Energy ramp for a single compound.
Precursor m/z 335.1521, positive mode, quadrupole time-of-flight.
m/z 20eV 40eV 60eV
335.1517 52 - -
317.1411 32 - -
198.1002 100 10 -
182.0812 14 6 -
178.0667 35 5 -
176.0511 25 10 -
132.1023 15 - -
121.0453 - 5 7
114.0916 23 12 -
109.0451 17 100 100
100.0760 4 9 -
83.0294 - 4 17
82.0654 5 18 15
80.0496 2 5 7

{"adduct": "[M+H]+", "fragments": "317.1411 C16H18FN4O2+, 132.1023 C6H14NO2+, 114.0916 C6H12NO+, 109.0451 C7H6F+, 82.0654 C5H8N+", "formula": "C16H19FN4O3", "smiles": "COC1CC(CO)N(C(=O)c2cn(Cc3cccc(F)c3)nn2)C1"}
